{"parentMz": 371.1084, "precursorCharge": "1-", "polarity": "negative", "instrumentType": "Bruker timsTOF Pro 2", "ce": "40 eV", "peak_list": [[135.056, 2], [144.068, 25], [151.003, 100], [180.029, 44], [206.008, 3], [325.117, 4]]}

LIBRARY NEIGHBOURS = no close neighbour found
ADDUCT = [M+HCOO]-
FORMULA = C15H19FN2O3S
FRAGMENTS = 180.029 C9H7FNS-, 151.003 C8H4FS-, 144.068 C6H10NO3-
GROUPS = alcohol; methoxy; urea; benzene ring; thiophene; aryl fluoride
SMILES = COCCC(CO)NC(=O)NCc1cc2cc(F)ccc2s1
